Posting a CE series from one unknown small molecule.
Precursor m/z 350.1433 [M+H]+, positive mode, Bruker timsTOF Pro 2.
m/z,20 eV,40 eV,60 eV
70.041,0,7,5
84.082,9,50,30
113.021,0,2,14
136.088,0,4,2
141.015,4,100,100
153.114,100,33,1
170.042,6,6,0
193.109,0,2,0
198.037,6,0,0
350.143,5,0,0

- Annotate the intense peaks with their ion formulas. 141.015 C7H3F2O+, 113.021 C6H3F2+, 84.082 C5H10N+
- Molecular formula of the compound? C16H17F2N5O2
- Structural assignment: O=C(NCC(=O)N1CCCCC1c1nc[nH]n1)c1ccc(F)cc1F
